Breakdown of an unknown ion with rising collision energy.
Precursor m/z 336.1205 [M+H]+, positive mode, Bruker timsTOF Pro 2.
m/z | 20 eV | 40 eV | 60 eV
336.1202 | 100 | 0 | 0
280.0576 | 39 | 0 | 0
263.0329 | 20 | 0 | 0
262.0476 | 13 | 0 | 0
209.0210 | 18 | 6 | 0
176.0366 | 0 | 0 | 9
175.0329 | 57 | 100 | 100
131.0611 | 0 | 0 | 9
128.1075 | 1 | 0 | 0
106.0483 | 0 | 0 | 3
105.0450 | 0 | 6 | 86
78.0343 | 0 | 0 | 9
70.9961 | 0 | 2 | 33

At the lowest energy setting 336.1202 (C16H22N3OS2+) is the base peak; at the highest, 175.0329 (C9H7N2S+) is.
Assigned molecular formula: C16H21N3OS2. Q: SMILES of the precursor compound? c1sc(-c2ccccn2)nc1CSCCC(=O)NC(C)(C)C.
